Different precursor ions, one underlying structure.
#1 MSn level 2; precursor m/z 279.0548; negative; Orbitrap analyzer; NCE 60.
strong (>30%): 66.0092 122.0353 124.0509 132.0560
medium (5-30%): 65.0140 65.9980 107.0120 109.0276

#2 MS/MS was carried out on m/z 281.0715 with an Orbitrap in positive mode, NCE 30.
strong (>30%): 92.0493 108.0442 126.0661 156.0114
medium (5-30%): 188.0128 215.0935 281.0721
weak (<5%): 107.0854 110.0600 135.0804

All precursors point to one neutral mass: 280.0621 from 279.0548 as [M-H]-; 280.0642 from 281.0715 as [M+H]+.
1. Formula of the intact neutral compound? C11H12N4O3S
2. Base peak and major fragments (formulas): from the [M+H]+ precursor, 188.0128 C5H6N3O3S+, 156.0114 C6H6NO2S+, 126.0661 C5H8N3O+, 92.0493 C6H6N+
3. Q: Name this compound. sulfamonomethoxine
4. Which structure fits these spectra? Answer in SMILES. COc1cc(NS(=O)(=O)c2ccc(N)cc2)ncn1
